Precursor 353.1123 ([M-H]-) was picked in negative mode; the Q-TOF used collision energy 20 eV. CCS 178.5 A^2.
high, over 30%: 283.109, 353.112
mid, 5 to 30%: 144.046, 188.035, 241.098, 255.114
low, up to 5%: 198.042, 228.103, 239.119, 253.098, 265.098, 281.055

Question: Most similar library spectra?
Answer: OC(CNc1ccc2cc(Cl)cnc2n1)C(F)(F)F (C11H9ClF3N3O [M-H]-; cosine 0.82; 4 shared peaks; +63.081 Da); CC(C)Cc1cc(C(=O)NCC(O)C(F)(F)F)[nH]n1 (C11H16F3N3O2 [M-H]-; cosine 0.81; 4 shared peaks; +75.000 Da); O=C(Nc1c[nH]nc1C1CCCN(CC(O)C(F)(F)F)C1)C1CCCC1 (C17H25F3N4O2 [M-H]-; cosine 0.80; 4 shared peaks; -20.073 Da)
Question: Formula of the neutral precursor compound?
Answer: C17H17F3N2O3
Question: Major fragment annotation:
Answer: 283.109 C16H15N2O3-, 255.114 C15H15N2O2-, 241.098 C14H13N2O2-, 144.046 C9H6NO-
Question: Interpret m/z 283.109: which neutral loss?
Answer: CHF3
Question: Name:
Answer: 3-[2,2-dimethyl-6-(trifluoromethyl)morpholine-4-carbonyl]-1,2-dihydroisoquinolin-1-one
Question: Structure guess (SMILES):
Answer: CC1(C)CN(C(=O)c2cc3ccccc3c(=O)[nH]2)CC(C(F)(F)F)O1
